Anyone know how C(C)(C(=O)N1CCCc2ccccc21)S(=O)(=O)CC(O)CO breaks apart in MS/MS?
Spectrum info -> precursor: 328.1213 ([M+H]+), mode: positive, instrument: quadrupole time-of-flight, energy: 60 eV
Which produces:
91.0548 4 C7H7+
104.0497 8 C7H6N+
105.0702 5 C8H9+
106.0657 58 C7H8N+
115.0544 9 C9H7+
117.0619 32
130.0655 4 C9H8N+
131.0730 4 C9H9N+
132.0811 100 C9H10N+
134.0967 11 C9H12N+
144.0807 4 C10H10N+
146.0964 3 C10H12N+
160.0762 53 C10H10NO+
170.0968 6 C12H12N+
173.0838 9 C11H11NO+
188.1078 48 C12H14NO+
